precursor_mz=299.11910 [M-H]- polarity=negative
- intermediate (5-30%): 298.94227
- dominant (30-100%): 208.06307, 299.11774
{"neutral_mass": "300.1263", "candidate_formulas": "C20H16N2O (+0.4 ppm), C9H21FN4O4S (-1.3 ppm), C10H14F2N8O (+1.7 ppm), C10H22F2N4S2 (+3.3 ppm), C15H16F4N2 (+4.7 ppm); 19 CHNOPSFCl formulas within 5 ppm", "formula": "C20H16N2O", "rdbe": "14", "smiles": "c1ccc2nc(-c3ccc(O)cc3)n(Cc3ccccc3)c2c1", "instrument": "Orbitrap ID-X", "collision_energy": "NCE 20"}
